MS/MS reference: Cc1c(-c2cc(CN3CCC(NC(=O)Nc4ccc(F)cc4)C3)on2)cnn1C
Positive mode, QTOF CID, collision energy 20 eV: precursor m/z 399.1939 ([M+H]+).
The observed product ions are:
125.072 4
176.082 9
236.120 9 C12H15FN3O+
245.140 3
262.167 61
288.115 5 C15H15FN3O2+
288.146 29 C14H18N5O2+
399.195 100 C20H24FN6O2+
